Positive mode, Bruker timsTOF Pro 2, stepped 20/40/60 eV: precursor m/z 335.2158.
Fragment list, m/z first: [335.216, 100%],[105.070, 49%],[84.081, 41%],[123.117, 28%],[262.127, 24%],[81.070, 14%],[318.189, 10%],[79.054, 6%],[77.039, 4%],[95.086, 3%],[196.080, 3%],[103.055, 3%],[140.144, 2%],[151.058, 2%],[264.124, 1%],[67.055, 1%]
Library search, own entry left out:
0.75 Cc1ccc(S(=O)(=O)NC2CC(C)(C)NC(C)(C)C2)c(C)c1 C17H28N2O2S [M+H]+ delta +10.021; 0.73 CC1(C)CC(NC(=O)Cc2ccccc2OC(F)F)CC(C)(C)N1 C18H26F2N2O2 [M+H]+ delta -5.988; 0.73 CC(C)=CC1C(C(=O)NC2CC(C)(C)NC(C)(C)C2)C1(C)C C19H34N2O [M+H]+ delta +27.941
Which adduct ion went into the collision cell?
[M+H]+
Formulas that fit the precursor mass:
C19H30N2OS (+1.9 ppm), C16H28F2N2O3 (+5.2 ppm), C11H26F4N6O (-5.7 ppm), C11H27ClN10 (-7.0 ppm); 22 CHNOPSFCl formulas within 10 ppm
Proposed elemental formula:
C19H30N2OS
Major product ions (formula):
262.127 C15H20NOS+; 123.117 C9H15+; 105.070 C8H9+; 84.081 C5H10N+; 81.070 C6H9+
What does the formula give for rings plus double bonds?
6
Structure, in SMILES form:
Cc1cccc(CSCC(=O)NC2CC(C)(C)NC(C)(C)C2)c1
